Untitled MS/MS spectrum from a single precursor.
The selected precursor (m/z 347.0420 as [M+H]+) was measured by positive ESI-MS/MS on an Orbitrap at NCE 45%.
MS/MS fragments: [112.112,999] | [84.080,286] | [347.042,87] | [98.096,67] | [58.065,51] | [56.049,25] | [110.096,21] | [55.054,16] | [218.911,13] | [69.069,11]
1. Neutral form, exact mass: 346.0351
2. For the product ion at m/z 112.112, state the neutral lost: C6H6BrNO2S
3. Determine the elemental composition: C13H19BrN2O2S
4. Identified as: 4-bromo-N-[(1-ethyl-2-pyrrolidinyl)methyl]benzenesulfonamide
5. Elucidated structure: CCN1CCCC1CNS(=O)(=O)c1ccc(Br)cc1
